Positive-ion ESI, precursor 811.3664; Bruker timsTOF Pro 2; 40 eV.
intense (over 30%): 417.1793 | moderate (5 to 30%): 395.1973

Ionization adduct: [2M+Na]+. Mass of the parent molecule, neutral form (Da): 394.1893. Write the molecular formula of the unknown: C23H26N2O4. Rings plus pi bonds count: 12. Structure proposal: O=C(Nc1cccc(CN2CCCC2=O)c1)c1ccc(OCC2CCCO2)cc1.
